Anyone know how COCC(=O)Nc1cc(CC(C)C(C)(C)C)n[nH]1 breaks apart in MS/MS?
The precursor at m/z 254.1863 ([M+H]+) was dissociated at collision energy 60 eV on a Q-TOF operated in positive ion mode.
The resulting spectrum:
mz,norm. int.,Annotation
109.0637,100,
122.0719,84,C6H8N3+
108.0560,64,C5H6N3+
81.0450,29,C4H5N2+
96.0559,27,C4H6N3+
136.0872,24,C7H10N3+
97.0636,20,
137.0588,19,
95.0606,16,
150.0667,13,C7H8N3O+
82.0532,13,C4H6N2+
80.0501,11,
136.0513,8,C6H6N3O+
111.0791,7,
134.0713,6,C7H8N3+
83.0607,6,C4H7N2+
124.0870,5,C6H10N3+
69.0452,5,C3H5N2+
Ion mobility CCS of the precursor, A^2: 166.6
